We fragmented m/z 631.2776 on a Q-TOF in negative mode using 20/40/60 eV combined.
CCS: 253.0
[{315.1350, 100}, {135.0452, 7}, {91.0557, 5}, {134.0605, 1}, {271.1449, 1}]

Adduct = [2M-H]-
Formula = C17H20N2O4
Precursor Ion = C34H39N4O8-
Fragments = 315.1350 C17H19N2O4-, 135.0452 C8H7O2-, 91.0557 C7H7-
Smiles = c1(CC(=O)NC(CC)c2c(C)noc2C)ccc(C(=O)O)cc1
